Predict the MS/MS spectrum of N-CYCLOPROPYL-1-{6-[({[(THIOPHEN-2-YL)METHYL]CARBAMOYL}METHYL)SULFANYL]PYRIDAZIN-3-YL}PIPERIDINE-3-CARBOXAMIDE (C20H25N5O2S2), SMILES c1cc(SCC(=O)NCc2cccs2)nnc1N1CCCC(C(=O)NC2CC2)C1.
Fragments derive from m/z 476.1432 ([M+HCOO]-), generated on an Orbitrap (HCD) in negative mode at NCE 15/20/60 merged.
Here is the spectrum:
#1 "476.1416","10"
#2 "430.1337","90"
#3 "291.1281","11"
#4 "277.1115","9"
#5 "243.0602","21"
#6 "138.0916","12"
#7 "138.0127","12"
#8 "64.9696","24"
#9 "63.9619","13"
#10 "44.9977","100"
